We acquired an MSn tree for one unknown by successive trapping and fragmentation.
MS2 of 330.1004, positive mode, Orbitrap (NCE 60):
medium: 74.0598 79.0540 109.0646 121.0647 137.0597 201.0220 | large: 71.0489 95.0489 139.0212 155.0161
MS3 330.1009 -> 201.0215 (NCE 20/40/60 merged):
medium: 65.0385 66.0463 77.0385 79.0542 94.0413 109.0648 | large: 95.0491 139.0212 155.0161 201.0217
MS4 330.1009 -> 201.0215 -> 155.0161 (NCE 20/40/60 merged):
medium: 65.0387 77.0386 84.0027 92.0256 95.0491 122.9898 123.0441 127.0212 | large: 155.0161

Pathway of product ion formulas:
C14H20NO6S+ -(C6H11NO2)-> C8H9O4S+ -(CH2O2)-> C7H7O2S+
Which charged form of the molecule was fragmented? [M+H]+
Q: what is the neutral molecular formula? C14H19NO6S
Structure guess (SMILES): COc1ccc(S(=O)(=O)N(C)C2CCOC2)c(CC(=O)O)c1
